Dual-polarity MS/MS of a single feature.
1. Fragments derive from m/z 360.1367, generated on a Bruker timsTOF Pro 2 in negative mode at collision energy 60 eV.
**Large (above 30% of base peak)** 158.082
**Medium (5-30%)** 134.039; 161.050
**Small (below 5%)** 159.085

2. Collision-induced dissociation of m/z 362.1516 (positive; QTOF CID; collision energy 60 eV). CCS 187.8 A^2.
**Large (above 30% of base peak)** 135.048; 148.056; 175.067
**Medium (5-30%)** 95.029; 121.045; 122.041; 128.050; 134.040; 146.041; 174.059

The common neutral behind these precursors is 361.1440 from 360.1367 as [M-H]-; 361.1443 from 362.1516 as [M+H]+.
Q: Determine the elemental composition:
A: C18H20FN3O4
Q: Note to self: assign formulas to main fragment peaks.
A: from the [M+H]+ precursor, 175.067 C10H8FN2+, 174.059 C10H7FN2+, 146.041 C9H5FN+, 95.029 C6H4F+
Q: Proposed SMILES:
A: O=C(O)CN(C(=O)Cc1ccn(-c2ccc(F)cc2)n1)C1CCOCC1
Q: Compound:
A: 2-{2-[1-(4-fluorophenyl)-1H-pyrazol-3-yl]-N-(oxan-4-yl)acetamido}acetic acid
